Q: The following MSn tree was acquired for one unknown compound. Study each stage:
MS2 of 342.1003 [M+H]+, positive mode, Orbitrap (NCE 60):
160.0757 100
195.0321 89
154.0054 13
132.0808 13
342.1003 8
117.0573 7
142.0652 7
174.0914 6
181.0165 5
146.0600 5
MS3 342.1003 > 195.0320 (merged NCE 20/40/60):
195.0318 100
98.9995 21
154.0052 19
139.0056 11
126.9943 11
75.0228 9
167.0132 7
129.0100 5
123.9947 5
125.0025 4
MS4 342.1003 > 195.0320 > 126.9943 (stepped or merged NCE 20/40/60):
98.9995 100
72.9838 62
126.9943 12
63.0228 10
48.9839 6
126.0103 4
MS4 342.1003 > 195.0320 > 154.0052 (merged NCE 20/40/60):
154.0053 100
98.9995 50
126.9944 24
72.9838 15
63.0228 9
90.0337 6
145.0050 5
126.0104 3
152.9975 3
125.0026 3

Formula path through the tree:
C18H17ClN3O2+ -(C9H9NO)-> C9H8ClN2O+ -(C2H3N)-> C7H5ClNO+
Question: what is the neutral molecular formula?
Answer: C18H16ClN3O2
Question: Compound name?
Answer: 11-(6-chloro-1,3-benzoxazol-2-yl)-7,11-diazatricyclo[7.3.1.0^{2,7}]trideca-2,4-dien-6-one
Question: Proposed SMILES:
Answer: O=c1cccc2n1CC1CC2CN(c2nc3ccc(Cl)cc3o2)C1
